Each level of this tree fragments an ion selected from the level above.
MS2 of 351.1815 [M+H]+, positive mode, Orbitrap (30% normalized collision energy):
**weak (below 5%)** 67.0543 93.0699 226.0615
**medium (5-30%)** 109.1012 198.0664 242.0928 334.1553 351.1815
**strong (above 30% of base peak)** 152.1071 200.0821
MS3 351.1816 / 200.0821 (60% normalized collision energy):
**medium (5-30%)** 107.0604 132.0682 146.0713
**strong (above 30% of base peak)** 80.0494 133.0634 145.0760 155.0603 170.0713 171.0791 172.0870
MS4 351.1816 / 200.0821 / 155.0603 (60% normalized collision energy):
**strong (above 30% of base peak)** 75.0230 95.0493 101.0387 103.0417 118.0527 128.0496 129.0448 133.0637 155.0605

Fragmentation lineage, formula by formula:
C20H23N4O2+, minus C9H13NO gives C11H10N3O+, minus CH3NO gives C10H7N2+
{"formula": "C20H22N4O2", "smiles": "O=C(CC1CC2CCC(C1)N2)Nc1ccc2nc(-c3ccco3)[nH]c2c1"}
